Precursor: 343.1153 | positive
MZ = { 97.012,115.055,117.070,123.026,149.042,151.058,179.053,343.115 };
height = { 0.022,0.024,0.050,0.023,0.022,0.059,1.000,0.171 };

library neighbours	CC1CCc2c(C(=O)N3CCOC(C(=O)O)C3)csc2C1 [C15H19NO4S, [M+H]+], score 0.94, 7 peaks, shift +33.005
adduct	[M+H]+
neutral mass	342.1072
formula	C15H22N2O3S2
smiles	CC1CCc2c(C(=O)N3CCC(S(N)(=O)=O)CC3)csc2C1
instrument	Bruker timsTOF Pro 2
collision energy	20/40/60 eV combined
ccs	180.5
